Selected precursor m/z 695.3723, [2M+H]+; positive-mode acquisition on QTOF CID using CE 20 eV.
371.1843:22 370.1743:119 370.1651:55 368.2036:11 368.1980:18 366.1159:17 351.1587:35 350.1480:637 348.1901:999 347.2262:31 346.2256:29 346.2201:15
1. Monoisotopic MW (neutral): 347.1821
2. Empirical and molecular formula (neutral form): C16H24F3N3O2
3. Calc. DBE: 5
